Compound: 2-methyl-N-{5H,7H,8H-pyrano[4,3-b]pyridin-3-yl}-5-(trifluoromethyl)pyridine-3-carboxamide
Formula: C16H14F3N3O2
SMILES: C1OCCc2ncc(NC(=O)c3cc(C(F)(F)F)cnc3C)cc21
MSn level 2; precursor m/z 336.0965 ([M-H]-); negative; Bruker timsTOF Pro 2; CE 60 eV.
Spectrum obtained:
strong (>30%): 160.038 [C7H5F3N-]
medium (5-30%): 90.034 [C6H4N-] 100.019 [C7H2N-] 140.031 [C7H4F2N-] 145.041 [C8H5N2O-]
weak (<5%): 73.008 [C6H-] 93.014 113.021 120.025 [C7H3FN-] 120.045 [C7H6NO-] 157.037
Collision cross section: 188.1
